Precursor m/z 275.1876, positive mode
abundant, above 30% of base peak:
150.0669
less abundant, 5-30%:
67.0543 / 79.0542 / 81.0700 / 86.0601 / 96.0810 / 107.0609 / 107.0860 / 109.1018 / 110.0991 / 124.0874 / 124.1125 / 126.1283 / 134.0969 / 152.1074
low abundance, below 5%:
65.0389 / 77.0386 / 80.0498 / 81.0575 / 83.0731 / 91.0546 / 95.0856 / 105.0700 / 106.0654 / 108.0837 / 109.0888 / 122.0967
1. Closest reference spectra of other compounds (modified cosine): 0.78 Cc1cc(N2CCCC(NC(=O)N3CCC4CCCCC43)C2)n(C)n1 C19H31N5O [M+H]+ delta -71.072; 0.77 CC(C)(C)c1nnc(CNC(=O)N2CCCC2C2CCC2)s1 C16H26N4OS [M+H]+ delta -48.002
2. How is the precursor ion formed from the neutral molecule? [M+H]+
3. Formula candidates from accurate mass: C14H27ClN2O (-3.2 ppm), C15H22N4O (+3.5 ppm), C15H30S2 (+5.2 ppm); 9 CHNOPSFCl formulas within 10 ppm
4. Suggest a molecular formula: C15H22N4O
5. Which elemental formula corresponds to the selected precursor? C15H23N4O+
6. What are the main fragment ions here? 150.0669 C7H8N3O+, 124.0874 C6H10N3+, 109.1018 C8H13+, 81.0700 C6H9+, 67.0543 C5H7+
7. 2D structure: Cc1cc(NC(=O)N2CCCC2C2CCC2)nnc1C
8. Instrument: Bruker timsTOF Pro 2
9. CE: 40 eV
10. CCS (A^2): 168.0
